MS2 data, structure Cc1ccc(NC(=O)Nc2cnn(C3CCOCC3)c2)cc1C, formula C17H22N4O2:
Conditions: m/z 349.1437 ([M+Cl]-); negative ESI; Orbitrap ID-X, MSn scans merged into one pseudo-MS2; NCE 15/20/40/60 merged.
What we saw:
pico 93.022 intens. 100
pico 303.081 intens. 93
pico 94.030 intens. 72
pico 41.998 intens. 47 [CNO-]
pico 44.998 intens. 33
pico 349.144 intens. 31
pico 217.062 intens. 16
pico 134.061 intens. 12 [C8H8NO-]
pico 137.036 intens. 5
pico 146.061 intens. 5 [C9H8NO-]
pico 106.066 intens. 4 [C7H8N-]
pico 66.035 intens. 3
pico 120.081 intens. 3 [C8H10N-]
pico 223.054 intens. 2
pico 41.003 intens. 2 [C2HO-]
